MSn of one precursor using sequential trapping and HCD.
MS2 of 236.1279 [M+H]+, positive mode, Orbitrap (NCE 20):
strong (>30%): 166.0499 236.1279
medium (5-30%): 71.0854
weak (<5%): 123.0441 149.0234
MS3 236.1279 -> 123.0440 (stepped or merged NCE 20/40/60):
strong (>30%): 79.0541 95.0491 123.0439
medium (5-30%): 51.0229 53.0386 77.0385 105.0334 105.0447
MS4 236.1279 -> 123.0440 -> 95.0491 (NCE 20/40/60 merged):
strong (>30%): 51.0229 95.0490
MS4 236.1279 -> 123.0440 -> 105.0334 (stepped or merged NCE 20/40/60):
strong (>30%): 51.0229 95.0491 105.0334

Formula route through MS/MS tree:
C13H18NO3+ -(C6H11NO)-> C7H7O2+ -(CO)-> C6H7O+
C13H18NO3+ -(C6H11NO)-> C7H7O2+ -(H2O)-> C7H5O+
Formula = C13H17NO3
Smiles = c1cc(C(=O)NCC(C)(C)C)ccc1C(=O)O
